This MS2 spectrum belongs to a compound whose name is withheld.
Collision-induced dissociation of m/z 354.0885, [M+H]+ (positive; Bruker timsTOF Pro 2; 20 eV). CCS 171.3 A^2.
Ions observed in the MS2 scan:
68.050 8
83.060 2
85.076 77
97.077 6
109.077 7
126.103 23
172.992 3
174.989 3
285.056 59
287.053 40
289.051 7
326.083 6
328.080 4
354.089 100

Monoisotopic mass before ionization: 353.0810. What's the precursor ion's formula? C15H18Cl2N5O+. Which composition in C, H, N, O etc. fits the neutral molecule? C15H17Cl2N5O. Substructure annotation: amide; primary amine; benzene ring; pyrrolidine; aryl chloride. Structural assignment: NC1CN(C(=O)CCc2ccc(Cl)c(Cl)c2)CC1n1ccnn1. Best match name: 1-[(3R,4S)-3-amino-4-(1H-1,2,3-triazol-1-yl)pyrrolidin-1-yl]-3-(3,4-dichlorophenyl)propan-1-one.
